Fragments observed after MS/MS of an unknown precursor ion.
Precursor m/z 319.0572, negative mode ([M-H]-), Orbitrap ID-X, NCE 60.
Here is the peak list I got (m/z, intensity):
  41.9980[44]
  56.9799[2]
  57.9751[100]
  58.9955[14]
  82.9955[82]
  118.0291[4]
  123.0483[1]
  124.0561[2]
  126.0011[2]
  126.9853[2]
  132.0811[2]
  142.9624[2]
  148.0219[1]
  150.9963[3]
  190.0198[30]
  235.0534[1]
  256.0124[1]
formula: C15H16N2O2S2
name: N-[benzyl(2-hydroxyethyl)carbamothioyl]thiophene-2-carboxamide
smiles: C(c1ccccc1)N(CCO)C(=S)NC(=O)c1cccs1
